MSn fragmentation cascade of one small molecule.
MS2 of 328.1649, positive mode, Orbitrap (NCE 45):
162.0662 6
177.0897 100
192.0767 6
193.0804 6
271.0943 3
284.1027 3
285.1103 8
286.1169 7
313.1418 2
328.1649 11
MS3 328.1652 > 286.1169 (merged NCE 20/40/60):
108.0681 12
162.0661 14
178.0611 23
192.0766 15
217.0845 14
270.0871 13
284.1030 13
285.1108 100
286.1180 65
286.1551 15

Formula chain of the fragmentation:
C18H22N3O3+ -(C3H6)-> C15H16N3O3+
1. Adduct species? [M+H]+
2. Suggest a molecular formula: C18H21N3O3
3. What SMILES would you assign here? CCCOc1cccc(Oc2cc3c(cc2N)n(C)c(=O)n3C)c1
